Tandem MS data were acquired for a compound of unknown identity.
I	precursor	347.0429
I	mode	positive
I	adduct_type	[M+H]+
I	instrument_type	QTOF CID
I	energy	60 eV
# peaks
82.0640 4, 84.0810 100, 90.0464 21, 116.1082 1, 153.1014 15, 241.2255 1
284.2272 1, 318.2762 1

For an [M+H]+ ion, the uncharged species has mass 347.0429 - 1.0073 = 346.0356 Da.
The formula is C13H19BrN2O2S (+1.6 ppm, RDBE 5).
Observed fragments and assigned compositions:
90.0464 C7H6+, loss of C6H14BrN2O2S
84.0810 C5H10N+, loss of C8H10BrNO2S; tetrahydropyridinium (piperidine type)
82.0640 C5H8N+, loss of C8H12BrNO2S
Spectrum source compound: Cc1cc(S(=O)(=O)N(C)C2CCNCC2)ccc1Br, C13H19BrN2O2S.
